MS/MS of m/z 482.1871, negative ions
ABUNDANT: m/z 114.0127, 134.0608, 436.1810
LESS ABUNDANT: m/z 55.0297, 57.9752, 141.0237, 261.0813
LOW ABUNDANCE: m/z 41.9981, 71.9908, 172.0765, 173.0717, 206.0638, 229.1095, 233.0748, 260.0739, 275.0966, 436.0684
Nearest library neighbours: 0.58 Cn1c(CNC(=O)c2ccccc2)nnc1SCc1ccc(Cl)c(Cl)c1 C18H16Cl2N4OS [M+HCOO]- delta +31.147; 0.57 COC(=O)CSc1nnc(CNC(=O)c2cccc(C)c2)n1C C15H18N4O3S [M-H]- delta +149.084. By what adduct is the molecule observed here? [M+HCOO]-. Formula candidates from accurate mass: C12H32N5O10P (+0.5 ppm), C23H27N5O2S (+0.8 ppm), C12H30ClF2N9O2S (-2.5 ppm); 77 CHNOPSFCl formulas within 5 ppm. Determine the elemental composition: C23H27N5O2S. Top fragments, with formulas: 436.1810 C23H26N5O2S-; 261.0813 C12H13N4OS-; 141.0237 C4H5N4S-; 134.0608 C8H8NO-; 114.0127 C3H4N3S-. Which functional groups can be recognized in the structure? amide; thioether; benzene ring. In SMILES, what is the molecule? c1(CC)cccc(C)c1NC(=O)CSc1nnc(CNC(=O)c2cccc(C)c2)n1C. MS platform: Orbitrap ID-X. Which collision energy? stepped or merged NCE 15/20/60.
